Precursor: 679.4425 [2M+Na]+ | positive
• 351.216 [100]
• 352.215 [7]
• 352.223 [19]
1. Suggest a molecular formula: C19H28N4O
2. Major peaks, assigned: 351.216 C19H28N4NaO+
3. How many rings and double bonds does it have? 8
4. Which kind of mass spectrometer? Bruker timsTOF Pro 2
5. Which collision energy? 40 eV
